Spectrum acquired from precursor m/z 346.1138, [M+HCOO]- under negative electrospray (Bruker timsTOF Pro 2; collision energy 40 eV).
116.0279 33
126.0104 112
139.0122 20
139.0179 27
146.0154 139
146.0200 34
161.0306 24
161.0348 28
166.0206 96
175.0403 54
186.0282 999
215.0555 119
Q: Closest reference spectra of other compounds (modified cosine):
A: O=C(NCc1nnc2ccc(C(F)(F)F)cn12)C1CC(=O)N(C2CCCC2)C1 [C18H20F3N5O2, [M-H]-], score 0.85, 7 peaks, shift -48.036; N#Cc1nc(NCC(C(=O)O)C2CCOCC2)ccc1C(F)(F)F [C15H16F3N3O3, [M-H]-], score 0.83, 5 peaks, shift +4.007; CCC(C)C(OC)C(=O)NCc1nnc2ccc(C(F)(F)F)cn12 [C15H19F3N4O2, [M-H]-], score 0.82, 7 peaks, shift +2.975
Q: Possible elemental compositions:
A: C14H18ClF2N3 (-0.4 ppm), C12H14F3N5O (+1.8 ppm), C9H21ClFN5OS (+5.5 ppm); 33 CHNOPSFCl formulas within 10 ppm
Q: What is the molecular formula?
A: C12H14F3N5O
Q: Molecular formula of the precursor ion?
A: C13H15F3N5O3-
Q: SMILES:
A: CC(C)NC(=O)NCc1nnc2ccc(C(F)(F)F)cn12
